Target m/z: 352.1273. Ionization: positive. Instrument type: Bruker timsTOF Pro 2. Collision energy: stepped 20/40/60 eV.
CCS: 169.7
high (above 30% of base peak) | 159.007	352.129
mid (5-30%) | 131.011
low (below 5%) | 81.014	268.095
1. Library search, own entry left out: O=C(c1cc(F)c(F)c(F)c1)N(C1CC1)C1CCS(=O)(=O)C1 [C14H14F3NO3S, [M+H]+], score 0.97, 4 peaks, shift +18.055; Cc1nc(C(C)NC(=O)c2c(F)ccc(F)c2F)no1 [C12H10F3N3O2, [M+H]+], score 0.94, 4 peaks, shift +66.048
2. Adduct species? [M+H]+
3. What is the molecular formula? C17H16F3N3O2
4. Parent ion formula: C17H17F3N3O2+
5. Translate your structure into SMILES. Cc1noc(C23CCCC2CN(C(=O)c2c(F)ccc(F)c2F)C3)n1
